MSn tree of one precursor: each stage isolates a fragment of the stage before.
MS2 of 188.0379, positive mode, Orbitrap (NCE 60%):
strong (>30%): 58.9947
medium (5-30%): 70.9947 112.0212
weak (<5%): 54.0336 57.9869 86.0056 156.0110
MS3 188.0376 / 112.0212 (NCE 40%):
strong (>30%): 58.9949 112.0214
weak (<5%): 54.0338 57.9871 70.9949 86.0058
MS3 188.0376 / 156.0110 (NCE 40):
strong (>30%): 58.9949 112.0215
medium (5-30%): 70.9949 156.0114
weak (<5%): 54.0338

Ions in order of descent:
C7H10NO3S+, minus C2H4O3 gives C5H6NS+
C7H10NO3S+, minus CH4O gives C6H6NO2S+
- Which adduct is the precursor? [M+H]+
- Elemental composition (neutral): C7H9NO3S
- Structural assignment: COC(C)c1ncc(C(=O)O)s1
